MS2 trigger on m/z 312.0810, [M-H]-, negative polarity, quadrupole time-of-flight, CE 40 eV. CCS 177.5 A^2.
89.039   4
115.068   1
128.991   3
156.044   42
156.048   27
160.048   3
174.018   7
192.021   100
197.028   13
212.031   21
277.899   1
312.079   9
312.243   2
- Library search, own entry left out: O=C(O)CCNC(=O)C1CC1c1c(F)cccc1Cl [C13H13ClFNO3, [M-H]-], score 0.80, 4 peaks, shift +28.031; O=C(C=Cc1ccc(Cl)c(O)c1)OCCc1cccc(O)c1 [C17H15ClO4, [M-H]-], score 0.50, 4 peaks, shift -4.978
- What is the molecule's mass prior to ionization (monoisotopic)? 313.0881
- Which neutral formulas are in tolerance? C15H17ClFNO3 (+0.6 ppm), C16H15N3O2S (-0.7 ppm), C8H19N5O4S2 (+1.4 ppm); 51 CHNOPSFCl formulas within 10 ppm
- Molecular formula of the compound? C15H17ClFNO3
- Which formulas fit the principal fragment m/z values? 192.021 C10H7ClNO-; 89.039 C7H5-
- Which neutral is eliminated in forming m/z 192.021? C5H9FO2
- Detected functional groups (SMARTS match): carboxylic acid, amide, benzene ring, aryl fluoride, aryl chloride
- Which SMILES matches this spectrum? O=C(NCC(C)(C)C(=O)O)C1CC1c1c(F)cccc1Cl
